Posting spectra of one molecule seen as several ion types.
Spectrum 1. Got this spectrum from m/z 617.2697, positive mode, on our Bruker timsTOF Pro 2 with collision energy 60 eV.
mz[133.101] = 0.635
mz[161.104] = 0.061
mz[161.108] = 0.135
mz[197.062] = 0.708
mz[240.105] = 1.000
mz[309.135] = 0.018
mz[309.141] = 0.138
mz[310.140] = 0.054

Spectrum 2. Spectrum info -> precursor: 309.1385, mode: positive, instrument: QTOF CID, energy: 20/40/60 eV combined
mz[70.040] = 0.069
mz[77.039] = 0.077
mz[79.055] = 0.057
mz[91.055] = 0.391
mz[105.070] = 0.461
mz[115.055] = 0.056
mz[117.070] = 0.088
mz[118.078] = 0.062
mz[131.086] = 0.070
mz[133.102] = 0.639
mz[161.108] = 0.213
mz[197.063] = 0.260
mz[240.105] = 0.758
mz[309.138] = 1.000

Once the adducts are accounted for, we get 308.1312 from 617.2697 as [2M+H]+; 308.1312 from 309.1385 as [M+H]+.
1. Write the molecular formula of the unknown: C14H20N4O2S
2. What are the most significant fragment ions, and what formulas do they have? from the [2M+H]+ precursor, 240.105 C12H18NO2S+; 197.062 C10H13O2S+; 133.101 C10H13+
3. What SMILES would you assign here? CC(C)(C)c1ccc(S(=O)(=O)NCCn2cnnc2)cc1
